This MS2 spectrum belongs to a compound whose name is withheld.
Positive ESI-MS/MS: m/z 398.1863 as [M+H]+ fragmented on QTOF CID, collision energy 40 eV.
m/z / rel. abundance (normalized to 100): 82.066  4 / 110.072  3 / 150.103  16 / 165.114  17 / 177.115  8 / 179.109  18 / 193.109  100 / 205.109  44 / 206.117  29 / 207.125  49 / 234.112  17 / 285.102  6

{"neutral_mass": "397.1784", "precursor_ion": "C17H28N5O4S+", "fragments": "207.125 C10H15N4O+; 205.109 C10H13N4O+; 193.109 C9H13N4O+", "formula": "C17H27N5O4S", "rdbe": "7", "groups": "amide; lactam; sulfonamide; pyrazole", "name": "N-(cyclobutylmethyl)-2-{N-[1-(1-methyl-1H-pyrazol-5-yl)-2-oxopiperidin-3-yl]methanesulfonamido}acetamide", "smiles": "Cn1nccc1N1CCCC(N(CC(=O)NCC2CCC2)S(C)(=O)=O)C1=O"}
